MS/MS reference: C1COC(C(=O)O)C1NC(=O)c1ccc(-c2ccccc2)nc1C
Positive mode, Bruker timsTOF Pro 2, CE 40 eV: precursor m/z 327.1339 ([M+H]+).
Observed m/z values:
141.071		4
168.082		46
196.077		100
213.103		3
269.129		8
281.129		17
299.139		22
327.134		16
Ion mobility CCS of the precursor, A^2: 181.3
